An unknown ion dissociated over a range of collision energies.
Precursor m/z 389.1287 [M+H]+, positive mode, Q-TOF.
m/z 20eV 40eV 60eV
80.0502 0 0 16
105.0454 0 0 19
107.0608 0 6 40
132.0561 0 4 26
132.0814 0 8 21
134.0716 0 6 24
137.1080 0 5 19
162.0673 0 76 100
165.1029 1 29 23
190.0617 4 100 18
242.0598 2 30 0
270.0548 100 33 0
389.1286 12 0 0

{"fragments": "190.0617 C9H8N3O2+; 162.0673 C8H8N3O+; 134.0716 C7H8N3+; 132.0814 C9H10N+; 132.0561 C7H6N3+; 107.0608 C6H7N2+; 105.0454 C6H5N2+", "formula": "C18H20N4O4S", "smiles": "CS(=O)(=O)N1CCc2c(ncn(CC(=O)N3CCc4ccccc43)c2=O)C1"}
